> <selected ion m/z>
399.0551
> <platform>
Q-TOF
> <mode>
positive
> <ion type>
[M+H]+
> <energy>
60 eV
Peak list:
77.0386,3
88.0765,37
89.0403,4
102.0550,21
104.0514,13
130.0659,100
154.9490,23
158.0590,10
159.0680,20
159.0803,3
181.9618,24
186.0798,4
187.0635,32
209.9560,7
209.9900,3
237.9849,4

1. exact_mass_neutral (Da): 398.0477
2. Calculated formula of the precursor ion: C16H20BrN2O5+
3. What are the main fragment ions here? 187.0635 C11H9NO2+; 181.9618 C7H5BrN+; 159.0680 C10H9NO+; 158.0590 C10H8NO+; 154.9490 C6H4Br+; 130.0659 C9H8N+; 102.0550 C4H8NO2+; 88.0765 C4H10NO+
4. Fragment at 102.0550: C4H8NO2+
5. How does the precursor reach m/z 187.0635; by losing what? C5H11BrNO3
6. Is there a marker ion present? 77.0386 = phenyl
7. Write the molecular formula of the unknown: C16H19BrN2O5
8. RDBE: 8
9. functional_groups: carboxylic acid; amide; lactam; methoxy; benzene ring; aryl bromide
10. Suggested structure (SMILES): COCCN(CC(=O)O)C(=O)C1CCN(c2ccccc2Br)C1=O
